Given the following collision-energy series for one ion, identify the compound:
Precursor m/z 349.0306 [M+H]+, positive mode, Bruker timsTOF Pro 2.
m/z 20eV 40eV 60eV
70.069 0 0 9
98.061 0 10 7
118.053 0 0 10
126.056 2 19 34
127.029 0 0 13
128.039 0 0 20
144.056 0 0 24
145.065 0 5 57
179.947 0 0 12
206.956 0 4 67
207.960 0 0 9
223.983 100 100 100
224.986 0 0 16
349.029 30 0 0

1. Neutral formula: C14H13BrN4O2
2. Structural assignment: CN1CCC(C(=O)Nc2ccc3cc(Br)cnc3n2)C1=O
